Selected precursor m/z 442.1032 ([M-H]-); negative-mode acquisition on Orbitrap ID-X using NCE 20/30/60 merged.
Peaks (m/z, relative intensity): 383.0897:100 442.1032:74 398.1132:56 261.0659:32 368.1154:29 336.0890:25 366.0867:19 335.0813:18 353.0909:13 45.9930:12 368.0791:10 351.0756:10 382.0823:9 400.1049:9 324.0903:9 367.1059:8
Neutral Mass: 443.1117
Precursor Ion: C24H16N3O6-
Fragments: 398.1132 C23H16N3O4-; 368.1154 C23H16N2O3-; 366.0867 C22H12N3O3-; 335.0813 C22H11N2O2-; 261.0659 C16H9N2O2-
Neutral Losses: CO2 (carbon dioxide) to 398.1132
Formula: C24H17N3O6
Rdbe: 18
Groups: carboxylic acid, methoxy, nitro, benzene ring, pyrimidine
Smiles: COc1ccc2nc(C=Cc3cccc([N+](=O)[O-])c3)n(-c3ccc(C(=O)O)cc3)c(=O)c2c1
Name: QNZ46
